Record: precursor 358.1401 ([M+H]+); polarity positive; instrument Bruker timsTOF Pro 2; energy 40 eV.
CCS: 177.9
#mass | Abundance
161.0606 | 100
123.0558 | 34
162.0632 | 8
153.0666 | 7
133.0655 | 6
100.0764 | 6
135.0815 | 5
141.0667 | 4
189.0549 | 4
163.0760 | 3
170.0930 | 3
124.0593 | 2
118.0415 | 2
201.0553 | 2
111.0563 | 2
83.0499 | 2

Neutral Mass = 357.1325
Precursor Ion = C18H20N3O5+
Fragments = 161.0606 C10H9O2+; 153.0666 C7H9N2O2+; 133.0655 C9H9O+; 123.0558 C6H7N2O+; 100.0764 C5H10NO+
Formula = C18H19N3O5
Rdbe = 11
Groups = amide; methoxy; benzene ring; furan
Smiles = COc1ccc2c(CC(=O)NC3(c4ncon4)CCOCC3)coc2c1
